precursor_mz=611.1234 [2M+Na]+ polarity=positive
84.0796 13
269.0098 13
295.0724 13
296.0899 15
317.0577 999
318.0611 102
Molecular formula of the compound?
C13H14N2O4S
Molecular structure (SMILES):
O=C(O)C1CCN(S(=O)(=O)c2c[nH]c3ccccc23)C1
Instrument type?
Bruker timsTOF Pro 2
Energy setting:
40 eV
CCS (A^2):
234.9
